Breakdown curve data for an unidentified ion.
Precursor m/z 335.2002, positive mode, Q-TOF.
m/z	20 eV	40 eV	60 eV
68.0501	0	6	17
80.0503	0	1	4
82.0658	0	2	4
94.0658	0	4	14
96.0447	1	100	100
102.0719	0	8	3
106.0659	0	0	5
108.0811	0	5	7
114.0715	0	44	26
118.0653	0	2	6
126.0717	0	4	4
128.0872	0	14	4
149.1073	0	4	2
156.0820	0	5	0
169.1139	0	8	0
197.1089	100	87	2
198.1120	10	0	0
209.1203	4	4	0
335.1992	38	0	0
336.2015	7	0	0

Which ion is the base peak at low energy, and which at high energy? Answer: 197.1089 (C10H14FN2O+) and 96.0447 (C5H6NO+), respectively.
{"adduct": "[M+H]+", "fragments": "197.1089 C10H14FN2O+, 128.0872 C7H11FN+, 114.0715 C6H9FN+, 96.0447 C5H6NO+, 68.0501 C4H6N+", "formula": "C16H23FN6O", "smiles": "Cc1cc(CN2CC(F)CC2CN(C)Cc2nccc(N)n2)on1"}
